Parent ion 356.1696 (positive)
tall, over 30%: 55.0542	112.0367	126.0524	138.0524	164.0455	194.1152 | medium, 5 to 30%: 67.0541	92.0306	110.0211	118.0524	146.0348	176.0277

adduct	[M+H]+
candidate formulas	C11H26FN7OS2 (-0.3 ppm), C16H20F3N5O (+0.9 ppm), C18H26FNO3S (+1.6 ppm), C13H30ClN5S2 (-2.2 ppm), C13H21F4N5O2 (-2.3 ppm); 26 CHNOPSFCl formulas within 5 ppm
formula	C16H20F3N5O
fragments	194.1152 C9H15F3N+, 146.0348 C7H4N3O+, 138.0524 C5H7F3N+, 126.0524 C4H7F3N+, 112.0367 C3H5F3N+, 110.0211 C3H3F3N+, 92.0306 C3H4F2N+, 55.0542 C4H7+
rdbe	8
smiles	CC(NC(=O)c1cc2ncccn2n1)C1CCN(CC(F)(F)F)CC1
instrument	Orbitrap ID-X
collision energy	NCE 60
